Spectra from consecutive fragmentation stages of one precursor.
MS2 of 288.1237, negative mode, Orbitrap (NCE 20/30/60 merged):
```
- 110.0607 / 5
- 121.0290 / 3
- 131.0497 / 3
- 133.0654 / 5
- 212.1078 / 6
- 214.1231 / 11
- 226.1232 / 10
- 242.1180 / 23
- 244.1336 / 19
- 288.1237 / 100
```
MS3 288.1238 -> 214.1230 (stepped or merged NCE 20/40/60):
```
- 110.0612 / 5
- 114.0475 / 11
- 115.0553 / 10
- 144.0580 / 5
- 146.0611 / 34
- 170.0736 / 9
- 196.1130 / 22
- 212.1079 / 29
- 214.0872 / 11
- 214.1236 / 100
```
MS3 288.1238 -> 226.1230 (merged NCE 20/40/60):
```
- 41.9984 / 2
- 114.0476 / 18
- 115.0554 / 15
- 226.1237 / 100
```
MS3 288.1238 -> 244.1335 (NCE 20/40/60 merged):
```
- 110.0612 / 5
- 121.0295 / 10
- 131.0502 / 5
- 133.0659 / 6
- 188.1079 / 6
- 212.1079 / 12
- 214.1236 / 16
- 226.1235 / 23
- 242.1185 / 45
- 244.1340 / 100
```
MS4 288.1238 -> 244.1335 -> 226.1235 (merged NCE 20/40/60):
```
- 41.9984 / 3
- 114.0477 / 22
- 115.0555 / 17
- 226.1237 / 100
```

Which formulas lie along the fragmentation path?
C16H18NO4- -(C2H2O3)-> C14H16NO-
C16H18NO4- -(CH2O3)-> C15H16NO-
C16H18NO4- -(CO2)-> C15H18NO2- -(H2O)-> C15H16NO-
{"adduct": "[M-H]-", "formula": "C16H19NO4", "smiles": "O=C(O)C1CCCCN1C(=O)c1cccc2c1COCC2"}
